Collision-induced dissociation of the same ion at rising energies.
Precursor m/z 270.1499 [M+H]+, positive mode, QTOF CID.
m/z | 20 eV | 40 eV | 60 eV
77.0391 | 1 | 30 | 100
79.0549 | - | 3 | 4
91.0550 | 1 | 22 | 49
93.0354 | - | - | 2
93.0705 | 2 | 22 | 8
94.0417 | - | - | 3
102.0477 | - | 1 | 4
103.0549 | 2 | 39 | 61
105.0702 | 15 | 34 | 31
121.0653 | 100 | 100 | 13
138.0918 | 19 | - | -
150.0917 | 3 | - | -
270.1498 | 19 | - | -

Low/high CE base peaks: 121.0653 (C8H9O+) / 77.0391 (C6H5+).
FRAGMENTS	138.0918 C8H12NO+, 121.0653 C8H9O+, 105.0702 C8H9+, 103.0549 C8H7+, 93.0705 C7H9+, 91.0550 C7H7+, 77.0391 C6H5+
FORMULA	C17H19NO2
SMILES	Cc1ccc(CC(=O)NCCc2ccc(O)cc2)cc1
NAME	N-[2-(4-hydroxyphenyl)ethyl]-2-(4-methylphenyl)acetamide
